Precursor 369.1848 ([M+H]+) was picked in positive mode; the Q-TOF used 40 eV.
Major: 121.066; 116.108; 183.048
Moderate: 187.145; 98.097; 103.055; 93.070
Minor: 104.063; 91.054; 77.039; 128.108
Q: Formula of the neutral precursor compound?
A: C18H28N2O4S
Q: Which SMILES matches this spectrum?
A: CC1CN(C(=O)CN(C)C(C)c2ccc(S(C)(=O)=O)cc2)CC(C)O1
